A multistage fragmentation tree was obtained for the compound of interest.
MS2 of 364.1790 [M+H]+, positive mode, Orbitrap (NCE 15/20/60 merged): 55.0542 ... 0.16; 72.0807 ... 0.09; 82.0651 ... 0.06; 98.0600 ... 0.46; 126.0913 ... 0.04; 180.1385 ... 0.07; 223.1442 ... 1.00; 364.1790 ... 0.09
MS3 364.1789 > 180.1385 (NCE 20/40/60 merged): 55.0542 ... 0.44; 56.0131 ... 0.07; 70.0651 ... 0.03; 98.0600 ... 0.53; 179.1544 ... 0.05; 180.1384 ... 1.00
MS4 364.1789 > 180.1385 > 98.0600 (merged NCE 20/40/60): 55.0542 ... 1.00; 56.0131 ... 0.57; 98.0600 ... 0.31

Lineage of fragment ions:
C19H27ClN3O2+ -(C8H9ClN2O)-> C11H18NO+ -(C6H10)-> C5H8NO+
Q: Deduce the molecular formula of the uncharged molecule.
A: C19H26ClN3O2
Q: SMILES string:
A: C1CCN(C(=O)CC2CCN(C(=O)Nc3cc(Cl)ccc3C)CC2)C1
Q: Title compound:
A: N-(5-CHLORO-2-METHYLPHENYL)-4-[2-OXO-2-(PYRROLIDIN-1-YL)ETHYL]PIPERIDINE-1-CARBOXAMIDE
